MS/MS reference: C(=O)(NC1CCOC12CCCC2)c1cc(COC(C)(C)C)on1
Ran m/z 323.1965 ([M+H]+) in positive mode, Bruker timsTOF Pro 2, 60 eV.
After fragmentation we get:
strong (>30%): 79.0548 [C6H7+] 126.0194 [C5H4NO3+] 77.0392 [C6H5+] 91.0547 [C7H7+] 81.0707 [C6H9+] 182.0820 [C9H12NO3+]
medium (5-30%): 95.0861 [C7H11+] 105.0704 [C8H9+] 107.0863 [C8H11+]
weak (<5%): 200.0925 144.0297 175.0869 [C10H11N2O+] 93.0704 [C7H9+] 191.1180 [C11H15N2O+] 125.0973 [C8H13O+]
CCS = 185.8
